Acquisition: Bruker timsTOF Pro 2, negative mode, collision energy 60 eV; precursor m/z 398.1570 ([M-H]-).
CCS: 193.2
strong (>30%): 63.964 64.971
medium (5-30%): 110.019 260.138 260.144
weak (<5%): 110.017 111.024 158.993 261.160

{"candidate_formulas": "C19H30NO4PS (+2.4 ppm), C18H26FN3O4S (+3.7 ppm), C15H22FN7O5 (-5.9 ppm), C19H27FNO5P (+8.0 ppm), C18H29F4NS2 (-8.7 ppm); 103 CHNOPSFCl formulas within 10 ppm", "formula": "C18H26FN3O4S", "fragments": "260.144 C11H22N3O2S-, 158.993 C6H4FO2S-, 64.971 HO2S-, 63.964 O2S-", "groups": "carboxylic acid, tertiary amine, sulfonamide, benzene ring, piperidine, piperazine, aryl fluoride", "smiles": "CN1CCCCC1CN1CCN(S(=O)(=O)c2cc(F)cc(C(=O)O)c2)CC1"}
